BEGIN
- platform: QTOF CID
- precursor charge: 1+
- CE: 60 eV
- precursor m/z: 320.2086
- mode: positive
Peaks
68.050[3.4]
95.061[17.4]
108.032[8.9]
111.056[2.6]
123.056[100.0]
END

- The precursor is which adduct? [M+H]+
- Exact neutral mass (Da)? 319.2008
- Write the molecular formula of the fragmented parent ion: C16H26N5O2+
- Assign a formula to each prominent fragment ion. 123.056 C6H7N2O+; 95.061 C5H7N2+; 68.050 C4H6N+
- Annotate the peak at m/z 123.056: C6H7N2O+
- The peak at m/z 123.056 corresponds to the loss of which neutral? C10H19N3O
- Formula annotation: C16H25N5O2
- Which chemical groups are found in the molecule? amide, urea, piperazine, pyrazole
- Enter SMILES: CCc1c(C(=O)N2CCN3C(=O)NCC3C2)cnn1CC(C)C
